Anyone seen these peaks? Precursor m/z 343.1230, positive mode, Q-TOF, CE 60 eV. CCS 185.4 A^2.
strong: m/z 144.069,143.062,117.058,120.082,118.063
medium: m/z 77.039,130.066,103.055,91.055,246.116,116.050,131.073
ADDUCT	[M+H]+
FORMULA	C17H18N4O2S
SMILES	N#Cc1cc(S(N)(=O)=O)ccc1N1CCN(c2ccccc2)CC1
